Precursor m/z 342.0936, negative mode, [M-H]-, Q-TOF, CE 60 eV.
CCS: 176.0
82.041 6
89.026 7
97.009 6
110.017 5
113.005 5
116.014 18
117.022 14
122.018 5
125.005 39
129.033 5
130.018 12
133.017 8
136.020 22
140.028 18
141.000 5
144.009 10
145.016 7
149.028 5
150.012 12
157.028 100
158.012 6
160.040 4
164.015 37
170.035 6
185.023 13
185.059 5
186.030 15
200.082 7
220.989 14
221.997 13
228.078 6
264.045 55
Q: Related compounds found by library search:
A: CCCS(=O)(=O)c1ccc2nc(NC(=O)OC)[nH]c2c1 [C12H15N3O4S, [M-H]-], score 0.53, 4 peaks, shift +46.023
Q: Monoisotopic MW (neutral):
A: 343.1002
Q: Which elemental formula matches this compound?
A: C14H18FN3O4S
Q: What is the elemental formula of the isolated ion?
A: C14H17FN3O4S-
Q: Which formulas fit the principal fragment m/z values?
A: 264.045 C11H10N3O3S-; 140.028 C5H6N3S-; 82.041 C3H4N3-
Q: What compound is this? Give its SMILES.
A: COc1cc(F)c(S(=O)(=O)Nc2ccnn2C(C)C)cc1OC
Q: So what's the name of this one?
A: 2-fluoro-4,5-dimethoxy-N-[1-(propan-2-yl)-1H-pyrazol-5-yl]benzene-1-sulfonamide
